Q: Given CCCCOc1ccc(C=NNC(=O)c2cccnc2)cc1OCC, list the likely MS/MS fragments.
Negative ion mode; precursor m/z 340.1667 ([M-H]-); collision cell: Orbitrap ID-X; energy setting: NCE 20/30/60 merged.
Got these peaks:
strong (>30%): 133.0161 134.0240 162.0552 283.0956 340.1665
medium (5-30%): 121.0402 122.0241 254.0562
weak (<5%): 41.9980 105.0212 226.0501 255.0895
